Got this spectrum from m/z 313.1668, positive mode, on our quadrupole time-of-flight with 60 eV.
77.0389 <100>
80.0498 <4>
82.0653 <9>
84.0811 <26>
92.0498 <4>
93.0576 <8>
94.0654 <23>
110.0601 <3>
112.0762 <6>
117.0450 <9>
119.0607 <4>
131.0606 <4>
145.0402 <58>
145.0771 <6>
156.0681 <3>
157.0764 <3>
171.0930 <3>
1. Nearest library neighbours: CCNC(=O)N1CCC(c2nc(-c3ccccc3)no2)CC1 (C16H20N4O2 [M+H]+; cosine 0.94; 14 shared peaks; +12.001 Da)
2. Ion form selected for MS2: [M+H]+
3. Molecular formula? C17H20N4O2
4. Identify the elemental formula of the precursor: C17H21N4O2+
5. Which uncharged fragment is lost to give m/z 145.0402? C9H16N2O
6. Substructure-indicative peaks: 84.0811 = tetrahydropyridinium (piperidine type), 77.0389 = phenyl
7. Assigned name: 4-(3-phenyl-1,2,4-oxadiazol-5-yl)-N-(prop-2-en-1-yl)piperidine-1-carboxamide
8. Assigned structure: c1ccccc1-c1noc(C2CCN(C(=O)NCC=C)CC2)n1
